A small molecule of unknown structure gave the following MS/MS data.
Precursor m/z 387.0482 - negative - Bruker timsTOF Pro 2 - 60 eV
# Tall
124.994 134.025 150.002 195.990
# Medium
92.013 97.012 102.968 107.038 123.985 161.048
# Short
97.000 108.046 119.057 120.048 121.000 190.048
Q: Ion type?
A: [M-H]-
Q: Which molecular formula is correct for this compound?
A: C18H16N2O4S2
Q: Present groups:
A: amide; thioether; benzene ring; furan; thiazole
Q: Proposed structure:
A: O=C(CCSCc1csc(-c2ccco2)n1)Nc1ccc2c(c1)OCO2
